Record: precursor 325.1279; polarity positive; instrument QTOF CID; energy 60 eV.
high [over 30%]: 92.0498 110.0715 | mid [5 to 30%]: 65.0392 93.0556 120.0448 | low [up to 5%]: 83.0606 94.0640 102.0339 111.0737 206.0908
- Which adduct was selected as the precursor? [M+H]+
- What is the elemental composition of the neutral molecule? C15H15F3N4O
- Annotation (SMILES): Cc1cc2n(n1)C(C(F)(F)F)CCN2C(=O)c1cccnc1C
